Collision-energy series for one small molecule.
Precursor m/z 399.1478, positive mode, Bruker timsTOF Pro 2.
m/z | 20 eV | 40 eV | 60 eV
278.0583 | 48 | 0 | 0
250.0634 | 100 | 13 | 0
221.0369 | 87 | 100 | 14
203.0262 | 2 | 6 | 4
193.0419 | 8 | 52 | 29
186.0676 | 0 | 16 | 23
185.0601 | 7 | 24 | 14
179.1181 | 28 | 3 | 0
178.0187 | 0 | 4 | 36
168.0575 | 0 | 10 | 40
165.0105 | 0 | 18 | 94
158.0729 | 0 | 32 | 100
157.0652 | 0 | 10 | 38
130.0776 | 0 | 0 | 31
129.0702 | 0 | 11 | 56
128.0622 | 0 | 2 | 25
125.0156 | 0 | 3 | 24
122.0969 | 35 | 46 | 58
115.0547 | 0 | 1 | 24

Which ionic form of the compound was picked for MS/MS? [M+H]+. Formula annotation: C22H23ClN2O3. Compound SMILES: Cc1cccc(C)c1NC(=O)CNC(=O)C1CC12CCOc1ccc(Cl)cc12.
